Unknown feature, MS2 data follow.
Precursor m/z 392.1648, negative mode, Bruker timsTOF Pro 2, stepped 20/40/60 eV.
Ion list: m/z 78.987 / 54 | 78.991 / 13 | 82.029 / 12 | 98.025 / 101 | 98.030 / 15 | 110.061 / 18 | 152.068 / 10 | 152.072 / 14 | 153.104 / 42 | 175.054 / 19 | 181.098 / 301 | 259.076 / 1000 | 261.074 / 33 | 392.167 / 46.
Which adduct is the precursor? [M-H]-. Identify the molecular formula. C19H27N3O4S. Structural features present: amide; lactam; sulfonamide; benzene ring; piperidine. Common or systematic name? 1-(2,3-dimethylphenyl)-N-(1-methanesulfonylpiperidin-4-yl)-5-oxopyrrolidine-3-carboxamide. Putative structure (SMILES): Cc1cccc(N2CC(C(=O)NC3CCN(S(C)(=O)=O)CC3)CC2=O)c1C.
